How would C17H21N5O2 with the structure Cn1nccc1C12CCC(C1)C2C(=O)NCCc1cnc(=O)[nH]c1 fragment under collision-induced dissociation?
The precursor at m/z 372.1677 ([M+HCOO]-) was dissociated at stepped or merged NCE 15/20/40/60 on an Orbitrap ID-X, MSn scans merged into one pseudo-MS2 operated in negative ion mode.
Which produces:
41.9983	24	CNO-
95.0612	3	C5H7N2-
109.0408	4	C5H5N2O-
121.0406	10	C6H5N2O-
138.0673	3	C6H8N3O-
161.1082	19	C10H13N2-
164.0465	7	C7H6N3O2-
326.1622	100	C17H20N5O2-
